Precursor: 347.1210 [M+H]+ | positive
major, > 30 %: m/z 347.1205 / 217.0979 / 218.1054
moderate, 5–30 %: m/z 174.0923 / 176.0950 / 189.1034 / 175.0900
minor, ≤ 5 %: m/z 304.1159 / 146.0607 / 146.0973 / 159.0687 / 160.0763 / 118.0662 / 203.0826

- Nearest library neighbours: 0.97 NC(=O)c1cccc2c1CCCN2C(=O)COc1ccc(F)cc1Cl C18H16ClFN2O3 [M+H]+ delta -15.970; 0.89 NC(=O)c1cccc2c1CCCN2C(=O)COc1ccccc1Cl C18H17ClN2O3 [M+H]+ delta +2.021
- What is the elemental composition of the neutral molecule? C18H16F2N2O3
- What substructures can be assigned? amide, benzene ring, aryl fluoride
- Annotation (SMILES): NC(=O)c1cccc2c1CCCN2C(=O)COc1ccc(F)cc1F
- Identity: 1-[2-(2,4-difluorophenoxy)acetyl]-1,2,3,4-tetrahydroquinoline-5-carboxamide
- Which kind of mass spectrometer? Bruker timsTOF Pro 2
- Which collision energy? 20 eV
- Collision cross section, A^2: 180.1
